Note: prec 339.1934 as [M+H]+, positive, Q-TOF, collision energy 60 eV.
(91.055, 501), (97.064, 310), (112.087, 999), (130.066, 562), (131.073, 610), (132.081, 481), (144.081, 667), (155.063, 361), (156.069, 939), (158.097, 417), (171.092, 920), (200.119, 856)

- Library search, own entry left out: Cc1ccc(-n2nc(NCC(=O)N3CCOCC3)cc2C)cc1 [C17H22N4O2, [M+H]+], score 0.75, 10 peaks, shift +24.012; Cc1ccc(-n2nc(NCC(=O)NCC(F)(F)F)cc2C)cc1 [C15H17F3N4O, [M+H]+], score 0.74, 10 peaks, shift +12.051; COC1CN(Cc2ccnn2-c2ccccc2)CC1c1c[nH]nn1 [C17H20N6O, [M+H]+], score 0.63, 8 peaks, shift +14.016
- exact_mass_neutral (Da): 338.1855
- Best-fit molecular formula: C18H22N6O
- Assign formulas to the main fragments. 171.092 C11H11N2+, 156.069 C10H8N2+, 112.087 C5H10N3+
- Which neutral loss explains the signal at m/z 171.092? C7H12N4O
- Substructures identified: amide; benzene ring; pyrazole
- Please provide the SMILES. Cc1ccc(-n2nc(NCC(=O)Nc3cc(C)nn3C)cc2C)cc1
